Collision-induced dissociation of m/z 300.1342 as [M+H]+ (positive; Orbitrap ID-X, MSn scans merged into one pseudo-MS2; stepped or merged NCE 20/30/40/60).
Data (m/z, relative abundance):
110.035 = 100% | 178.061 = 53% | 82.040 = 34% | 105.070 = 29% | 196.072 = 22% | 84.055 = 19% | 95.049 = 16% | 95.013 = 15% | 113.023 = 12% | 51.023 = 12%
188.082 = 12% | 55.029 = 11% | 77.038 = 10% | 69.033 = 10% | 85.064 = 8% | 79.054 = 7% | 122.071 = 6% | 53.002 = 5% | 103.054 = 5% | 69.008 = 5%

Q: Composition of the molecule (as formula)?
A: C16H17N3O3
Q: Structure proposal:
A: CC(c1ccccc1)n1ccc(NC(=O)C2(C(=O)O)CC2)n1
